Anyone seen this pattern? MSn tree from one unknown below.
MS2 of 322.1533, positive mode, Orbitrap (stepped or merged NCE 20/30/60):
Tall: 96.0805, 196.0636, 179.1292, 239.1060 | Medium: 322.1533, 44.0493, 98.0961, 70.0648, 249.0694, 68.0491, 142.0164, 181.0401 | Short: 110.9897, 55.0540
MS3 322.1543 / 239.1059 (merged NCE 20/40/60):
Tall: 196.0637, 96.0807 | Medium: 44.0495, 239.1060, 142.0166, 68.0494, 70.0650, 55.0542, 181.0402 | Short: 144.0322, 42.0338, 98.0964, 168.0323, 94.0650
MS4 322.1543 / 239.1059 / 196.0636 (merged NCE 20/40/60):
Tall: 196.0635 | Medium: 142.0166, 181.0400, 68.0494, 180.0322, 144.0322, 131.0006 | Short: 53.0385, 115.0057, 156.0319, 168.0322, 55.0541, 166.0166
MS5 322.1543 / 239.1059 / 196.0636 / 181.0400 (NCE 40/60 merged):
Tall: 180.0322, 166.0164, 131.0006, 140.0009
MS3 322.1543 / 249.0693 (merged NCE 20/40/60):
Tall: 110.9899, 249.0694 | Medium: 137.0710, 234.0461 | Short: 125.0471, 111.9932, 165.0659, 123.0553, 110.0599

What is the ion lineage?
C14H21ClN7+, minus C3H5N3 gives C11H16ClN4+, minus C2H5N gives C9H11ClN3+, minus CH3 gives C8H8ClN3+
Adduct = [M+H]+
Formula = C14H20ClN7
Smiles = CN(c1ncc(Cl)cn1)C1CCN(Cc2ncnn2C)CC1
